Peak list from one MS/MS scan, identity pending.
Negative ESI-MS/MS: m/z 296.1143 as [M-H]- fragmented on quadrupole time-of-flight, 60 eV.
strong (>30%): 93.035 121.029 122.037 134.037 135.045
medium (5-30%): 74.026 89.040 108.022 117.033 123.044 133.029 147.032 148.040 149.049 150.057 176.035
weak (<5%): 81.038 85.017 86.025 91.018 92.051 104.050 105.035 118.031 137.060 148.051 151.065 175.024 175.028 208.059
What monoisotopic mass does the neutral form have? 297.1212. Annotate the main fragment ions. 135.045 C8H7O2-, 121.029 C7H5O2-, 93.035 C6H5O-. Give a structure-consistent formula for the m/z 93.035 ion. C6H5O-. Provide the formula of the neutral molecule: C14H19NO6. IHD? 6. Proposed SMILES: CCOCC(=O)NC(Cc1ccc(O)c(OC)c1)C(=O)O.
